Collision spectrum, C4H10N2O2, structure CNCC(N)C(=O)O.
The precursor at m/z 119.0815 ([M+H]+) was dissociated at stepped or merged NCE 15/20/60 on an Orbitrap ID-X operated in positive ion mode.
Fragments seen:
> 42.0337	20.2 C2H4N+
> 44.0494	100.0 C2H6N+
> 56.0494	15.8 C3H6N+
> 58.0285	5.9 C2H4NO+
> 70.0285	2.2 C3H4NO+
> 73.0759	18.7 C3H9N2+
> 76.0392	26.7 C2H6NO2+
> 88.0392	29.6 C3H6NO2+
> 102.0548	72.6 C4H8NO2+
> 119.0813	37.2 C4H11N2O2+
